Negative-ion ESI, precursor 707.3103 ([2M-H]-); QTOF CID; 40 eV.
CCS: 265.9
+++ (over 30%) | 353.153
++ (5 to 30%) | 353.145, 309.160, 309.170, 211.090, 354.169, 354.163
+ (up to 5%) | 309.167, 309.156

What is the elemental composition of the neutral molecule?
C20H22N2O4
Molecule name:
4-{benzyl[(oxan-4-yl)methyl]carbamoyl}pyridine-2-carboxylic acid
What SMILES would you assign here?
O=C(O)c1cc(C(=O)N(Cc2ccccc2)CC2CCOCC2)ccn1
